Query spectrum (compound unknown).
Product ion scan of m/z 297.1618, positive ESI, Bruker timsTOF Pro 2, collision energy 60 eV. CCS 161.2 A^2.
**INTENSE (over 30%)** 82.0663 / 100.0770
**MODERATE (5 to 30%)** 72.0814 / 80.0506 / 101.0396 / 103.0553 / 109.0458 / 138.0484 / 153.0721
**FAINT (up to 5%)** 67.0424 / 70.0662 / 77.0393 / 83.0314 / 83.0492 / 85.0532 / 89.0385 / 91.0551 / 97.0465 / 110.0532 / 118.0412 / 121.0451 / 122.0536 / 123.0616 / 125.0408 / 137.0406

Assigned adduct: [M+H]+. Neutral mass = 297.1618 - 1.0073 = 296.1545 Da.
For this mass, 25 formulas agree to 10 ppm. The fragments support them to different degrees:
C15H21FN2O3 +3.0 ppm, 99%
C15H24N2O2S -4.5 ppm, 76%
C18H20N2O2 +6.9 ppm, 88%
C8H18F2N8O2 +8.3 ppm, 78%
Fragment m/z 109.0458 (C7H6F+) is derivable from C15H21FN2O3 only; C18H20N2O2 lacks the atoms for it.
Top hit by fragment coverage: C15H21FN2O3 [+3.0 ppm, RDBE 6]
Fragment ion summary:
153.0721 C9H10FO+, loss of C6H12N2O2
138.0484 C8H7FO+, loss of C7H15N2O2
110.0532 C7H7F+, loss of C8H15N2O3
109.0458 C7H6F+, loss of C8H16N2O3; fluorobenzyl
100.0770 C5H10NO+, loss of C10H12FNO2
82.0663 C5H8N+, loss of C10H14FNO3
72.0814 C4H10N+, loss of C11H12FNO3
Note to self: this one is COc1ccc(CCNC(=O)C2NCCOC2C)cc1F, C15H21FN2O3.
